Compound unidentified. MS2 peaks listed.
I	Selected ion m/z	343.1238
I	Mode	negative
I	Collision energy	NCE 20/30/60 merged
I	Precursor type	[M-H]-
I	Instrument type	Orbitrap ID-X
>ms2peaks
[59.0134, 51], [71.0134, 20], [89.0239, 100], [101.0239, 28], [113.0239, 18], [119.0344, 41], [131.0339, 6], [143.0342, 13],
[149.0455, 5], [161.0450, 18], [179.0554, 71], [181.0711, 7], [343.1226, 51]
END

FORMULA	C12H24O11
CLASS	Fatty Acyls / Fatty acyl glycosides
GROUPS	alcohol; glycoside
SMILES	OCC(O)C(O)C(OC1OC(CO)C(O)C(O)C1O)C(O)CO
REPORTED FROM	Helianthus annuus
